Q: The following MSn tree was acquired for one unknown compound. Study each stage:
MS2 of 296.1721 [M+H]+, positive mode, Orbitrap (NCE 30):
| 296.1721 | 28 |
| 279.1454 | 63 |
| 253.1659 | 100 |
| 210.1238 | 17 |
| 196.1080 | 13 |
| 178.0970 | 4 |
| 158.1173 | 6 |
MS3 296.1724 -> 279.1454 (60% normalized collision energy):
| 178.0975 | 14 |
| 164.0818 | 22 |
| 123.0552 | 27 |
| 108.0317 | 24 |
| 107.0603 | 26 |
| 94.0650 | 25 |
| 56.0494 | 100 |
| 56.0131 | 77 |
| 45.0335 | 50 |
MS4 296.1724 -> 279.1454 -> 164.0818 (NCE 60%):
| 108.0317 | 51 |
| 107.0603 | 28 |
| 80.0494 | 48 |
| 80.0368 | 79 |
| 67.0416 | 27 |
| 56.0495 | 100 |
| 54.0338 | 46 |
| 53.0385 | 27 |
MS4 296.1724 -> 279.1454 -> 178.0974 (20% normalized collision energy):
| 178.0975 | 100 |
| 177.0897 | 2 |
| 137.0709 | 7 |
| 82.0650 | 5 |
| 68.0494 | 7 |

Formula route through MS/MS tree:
C13H22N5O3+ -(H3N)-> C13H19N4O3+ -(C5H9NO2)-> C8H10N3O+
C13H22N5O3+ -(H3N)-> C13H19N4O3+ -(C4H7NO2)-> C9H12N3O+
{"formula": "C13H21N5O3", "smiles": "C1CCN(c2cc(OC)nc(COC)n2)CCN1C(N)=O"}
